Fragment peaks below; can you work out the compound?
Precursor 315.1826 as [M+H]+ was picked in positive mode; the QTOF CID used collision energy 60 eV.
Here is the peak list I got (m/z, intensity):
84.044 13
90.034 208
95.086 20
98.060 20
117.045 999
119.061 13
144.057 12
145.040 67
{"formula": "C17H22N4O2", "smiles": "CC(C)(C)C1NC(=O)CCC1NC(=O)c1cc2cccn2cn1", "name": "rac-N-[(2R,3S)-2-tert-butyl-6-oxopiperidin-3-yl]pyrrolo[1,2-c]pyrimidine-3-carboxamide"}
